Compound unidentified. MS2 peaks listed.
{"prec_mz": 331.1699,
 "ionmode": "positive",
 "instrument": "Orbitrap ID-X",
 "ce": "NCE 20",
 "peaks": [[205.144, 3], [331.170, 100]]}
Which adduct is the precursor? [M+H]+
Formula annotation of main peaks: 205.144 C11H17N4+
Give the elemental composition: C16H22N6S
What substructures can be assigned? piperazine; pyrrolidine; thiazole; pyrimidine
Annotated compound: 2-methyl-4-(pyrrolidin-1-yl)-6-[4-(1,3-thiazol-2-yl)piperazin-1-yl]pyrimidine
SMILES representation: Cc1nc(N2CCCC2)cc(N2CCN(c3nccs3)CC2)n1
